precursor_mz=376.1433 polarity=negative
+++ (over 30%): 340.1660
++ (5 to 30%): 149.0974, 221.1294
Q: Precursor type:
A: [M+Cl]-
Q: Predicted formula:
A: C19H23N3O3
Q: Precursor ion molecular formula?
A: C19H23ClN3O3-
Q: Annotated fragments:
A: 340.1660 C19H22N3O3-, 221.1294 C12H17N2O2-, 149.0974 C10H13O-
Q: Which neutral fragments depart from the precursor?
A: ClH (hydrogen chloride) to 340.1660
Q: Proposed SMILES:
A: Cc1ccc(C(C)C)c(OCC(=O)NNC(=O)Nc2ccccc2)c1
Q: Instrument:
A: Orbitrap ID-X
Q: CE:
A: NCE 15%
